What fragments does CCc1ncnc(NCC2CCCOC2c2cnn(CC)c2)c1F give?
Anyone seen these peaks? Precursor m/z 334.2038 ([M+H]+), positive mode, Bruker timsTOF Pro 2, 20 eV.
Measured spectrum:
[
334.2040|40
297.1709|4
203.1183|3
193.1339|27
181.1340|100
154.0780|45
149.1078|3
142.0778|2
]
